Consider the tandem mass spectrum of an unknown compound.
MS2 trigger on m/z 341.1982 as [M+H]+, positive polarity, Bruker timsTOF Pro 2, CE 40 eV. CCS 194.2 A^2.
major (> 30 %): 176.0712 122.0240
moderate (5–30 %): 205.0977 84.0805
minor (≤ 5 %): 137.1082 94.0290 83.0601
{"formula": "C19H24N4O2", "smiles": "Cc1nccn1C1CCCN(C(=O)c2ccc(OCC3CC3)nc2)C1"}
